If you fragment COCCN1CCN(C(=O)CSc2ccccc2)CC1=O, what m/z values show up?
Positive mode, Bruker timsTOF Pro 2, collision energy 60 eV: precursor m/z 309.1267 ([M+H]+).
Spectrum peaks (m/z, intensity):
{70.066 ... 13.4 "C4H8N+" | 85.053 ... 3.1 "C4H7NO+" | 95.061 ... 5.8 "C5H7N2+" | 97.077 ... 14.0 "C5H9N2+" | 98.061 ... 3.3 "C5H8NO+" | 99.092 ... 3.4 "C5H11N2+" | 102.092 ... 3.1 "C5H12NO+" | 111.056 ... 4.1 "C5H7N2O+" | 123.027 ... 7.8 "C7H7S+" | 125.072 ... 100.0 "C6H9N2O+" | 127.087 ... 13.1 "C6H11N2O+"}
Collision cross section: 168.1
